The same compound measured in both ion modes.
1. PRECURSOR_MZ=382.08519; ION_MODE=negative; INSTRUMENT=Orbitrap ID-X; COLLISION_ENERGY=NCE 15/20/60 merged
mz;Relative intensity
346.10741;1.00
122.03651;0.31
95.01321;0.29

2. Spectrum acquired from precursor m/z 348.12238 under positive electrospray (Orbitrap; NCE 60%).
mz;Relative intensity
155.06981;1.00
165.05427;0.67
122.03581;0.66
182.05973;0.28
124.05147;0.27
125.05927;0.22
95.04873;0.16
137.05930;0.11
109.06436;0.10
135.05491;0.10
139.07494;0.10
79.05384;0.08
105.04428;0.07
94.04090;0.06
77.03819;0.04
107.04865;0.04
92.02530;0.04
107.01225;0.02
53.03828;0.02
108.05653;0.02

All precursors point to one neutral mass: 347.1158 from 382.08519 as [M+Cl]-; 347.1151 from 348.12238 as [M+H]+.
formula	C21H17NO4
fragments	from the [M+H]+ precursor, 182.05973 C12H8NO+; 165.05427 C9H9O3+; 125.05927 C7H9O2+; 124.05147 C7H8O2+; 122.03581 C7H6O2+
smiles	COc1cc(OC)cc(C(=O)Nc2ccc3c(c2)oc2ccccc23)c1
